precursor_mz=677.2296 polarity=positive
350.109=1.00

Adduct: [2M+Na]+. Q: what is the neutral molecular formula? C15H16F3N3O2. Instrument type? Bruker timsTOF Pro 2. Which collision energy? 20 eV. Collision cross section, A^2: 246.8.
